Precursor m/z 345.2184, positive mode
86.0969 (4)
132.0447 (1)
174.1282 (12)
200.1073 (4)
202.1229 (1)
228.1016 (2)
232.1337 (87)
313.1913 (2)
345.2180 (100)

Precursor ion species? [M+H]+
Formula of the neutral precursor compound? C20H28N2O3
Product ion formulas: 232.1337 C14H18NO2+, 200.1073 C13H14NO+, 174.1282 C12H16N+
Best-matching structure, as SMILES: COC(=O)C1CCCC1NC(C(=O)N1CCCCC1)c1ccccc1
MS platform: Bruker timsTOF Pro 2
Energy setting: 20 eV
Collision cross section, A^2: 183.5
